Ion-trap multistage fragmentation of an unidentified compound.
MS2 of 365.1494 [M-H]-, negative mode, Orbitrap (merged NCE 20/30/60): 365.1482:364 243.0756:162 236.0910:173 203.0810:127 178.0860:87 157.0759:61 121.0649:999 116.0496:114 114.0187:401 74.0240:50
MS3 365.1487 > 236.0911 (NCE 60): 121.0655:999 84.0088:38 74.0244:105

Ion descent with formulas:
C21H21N2O4- -(C9H7N)-> C12H14NO4-
What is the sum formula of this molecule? C21H22N2O4. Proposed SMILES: Cc1ccc(C)c(OCC(=O)NC(Cc2c[nH]c3ccccc23)C(=O)O)c1.
